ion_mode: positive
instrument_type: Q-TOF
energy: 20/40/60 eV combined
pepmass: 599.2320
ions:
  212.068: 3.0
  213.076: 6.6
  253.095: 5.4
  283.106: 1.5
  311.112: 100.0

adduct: [2M+Na]+
formula: C14H16N4O3
fragments: 311.112 C14H16N4NaO3+
groups: lactam, alcohol, methoxy, benzene ring
smiles: COc1ccccc1N1CCC(n2cc(CO)nn2)C1=O
